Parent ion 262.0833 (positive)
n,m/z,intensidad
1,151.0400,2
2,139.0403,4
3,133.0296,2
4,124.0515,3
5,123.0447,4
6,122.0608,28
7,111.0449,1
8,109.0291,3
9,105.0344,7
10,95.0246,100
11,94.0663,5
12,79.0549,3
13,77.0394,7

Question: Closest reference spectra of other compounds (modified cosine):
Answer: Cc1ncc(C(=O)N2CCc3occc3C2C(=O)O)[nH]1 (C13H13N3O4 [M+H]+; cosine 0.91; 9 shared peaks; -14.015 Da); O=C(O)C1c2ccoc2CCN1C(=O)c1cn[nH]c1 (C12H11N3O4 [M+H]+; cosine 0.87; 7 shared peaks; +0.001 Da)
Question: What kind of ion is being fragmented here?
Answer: [M+H]+
Question: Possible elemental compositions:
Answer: C10H16NO5P (-2.2 ppm), C12H17ClFNS (+2.3 ppm), C12H11N3O4 (+4.1 ppm), C6H13F2N3O6 (-4.7 ppm), C9H15ClF3NO2 (+6.4 ppm); 27 CHNOPSFCl formulas within 10 ppm
Question: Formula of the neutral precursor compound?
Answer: C12H11N3O4
Question: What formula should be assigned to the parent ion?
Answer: C12H12N3O4+
Question: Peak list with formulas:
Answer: 122.0608 C7H8NO+, 105.0344 C7H5O+, 95.0246 C4H3N2O+, 94.0663 C6H8N+, 77.0394 C6H5+
Question: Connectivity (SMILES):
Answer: O=C(O)C1c2ccoc2CCN1C(=O)c1cnc[nH]1
Question: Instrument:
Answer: Bruker timsTOF Pro 2
Question: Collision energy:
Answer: 40 eV
